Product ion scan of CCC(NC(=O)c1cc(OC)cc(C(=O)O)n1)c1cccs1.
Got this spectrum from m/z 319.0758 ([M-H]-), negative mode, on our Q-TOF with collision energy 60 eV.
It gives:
93.0204	100
108.0446	15
119.0253	5
121.0162	8
164.0178	3
177.0287	5
182.0580	5
